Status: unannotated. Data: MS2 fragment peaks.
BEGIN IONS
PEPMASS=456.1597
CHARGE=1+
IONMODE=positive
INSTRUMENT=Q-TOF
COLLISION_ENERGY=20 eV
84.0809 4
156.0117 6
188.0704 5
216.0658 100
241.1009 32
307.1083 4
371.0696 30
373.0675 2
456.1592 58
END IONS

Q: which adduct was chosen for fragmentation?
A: [M+H]+
Q: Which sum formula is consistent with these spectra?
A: C23H25N3O5S
Q: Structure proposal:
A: O=C(CCCN1C(=O)c2ccccc2C1=O)Nc1ccc(S(=O)(=O)N2CCCCC2)cc1
